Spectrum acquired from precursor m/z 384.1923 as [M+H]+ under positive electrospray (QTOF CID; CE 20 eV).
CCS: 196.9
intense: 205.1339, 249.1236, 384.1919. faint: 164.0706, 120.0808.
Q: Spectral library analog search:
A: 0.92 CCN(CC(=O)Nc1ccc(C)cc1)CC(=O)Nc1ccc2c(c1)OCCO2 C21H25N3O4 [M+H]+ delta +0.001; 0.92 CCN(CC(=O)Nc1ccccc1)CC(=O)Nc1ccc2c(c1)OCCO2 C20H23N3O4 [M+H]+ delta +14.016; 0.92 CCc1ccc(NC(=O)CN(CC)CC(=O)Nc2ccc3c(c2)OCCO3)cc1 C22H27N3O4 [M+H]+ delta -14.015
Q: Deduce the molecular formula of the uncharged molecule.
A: C21H25N3O4
Q: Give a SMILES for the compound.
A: N(C)(C(=O)CN(CC)CC(=O)Nc1ccc2c(c1)OCCO2)c1ccccc1
